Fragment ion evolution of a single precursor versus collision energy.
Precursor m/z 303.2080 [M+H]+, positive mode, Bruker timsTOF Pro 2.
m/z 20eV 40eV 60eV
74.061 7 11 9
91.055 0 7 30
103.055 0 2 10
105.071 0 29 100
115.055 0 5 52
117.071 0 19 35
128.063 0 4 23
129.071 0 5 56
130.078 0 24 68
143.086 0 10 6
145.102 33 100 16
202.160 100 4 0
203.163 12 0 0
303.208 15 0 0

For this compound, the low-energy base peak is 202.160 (C14H20N+) and the high-energy base peak is 105.071 (C8H9+).
What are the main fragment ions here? 202.160 C14H20N+; 145.102 C11H13+; 143.086 C11H11+; 130.078 C10H10+; 129.071 C10H9+; 128.063 C10H8+; 117.071 C9H9+; 115.055 C9H7+
Determine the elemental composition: C18H26N2O2
Putative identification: 2-amino-N-cyclopropyl-3-methoxy-N-[3-(2-methylphenyl)cyclobutyl]propanamide
Top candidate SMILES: COCC(N)C(=O)N(C1CC1)C1CC(c2ccccc2C)C1
